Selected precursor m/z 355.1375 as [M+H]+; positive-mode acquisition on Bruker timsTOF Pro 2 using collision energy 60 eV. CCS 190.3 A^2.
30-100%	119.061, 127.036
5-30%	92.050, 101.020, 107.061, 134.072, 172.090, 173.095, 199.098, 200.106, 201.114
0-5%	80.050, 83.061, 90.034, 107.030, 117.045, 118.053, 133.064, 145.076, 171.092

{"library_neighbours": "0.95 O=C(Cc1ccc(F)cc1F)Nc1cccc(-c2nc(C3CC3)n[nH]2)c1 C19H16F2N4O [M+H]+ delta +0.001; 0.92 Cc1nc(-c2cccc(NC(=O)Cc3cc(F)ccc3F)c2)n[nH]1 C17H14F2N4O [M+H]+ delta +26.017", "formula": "C19H16F2N4O", "fragments": "127.036 C7H5F2+; 92.050 C6H6N+", "smiles": "O=C(Cc1c(F)cccc1F)Nc1cccc(-c2nc(C3CC3)n[nH]2)c1"}
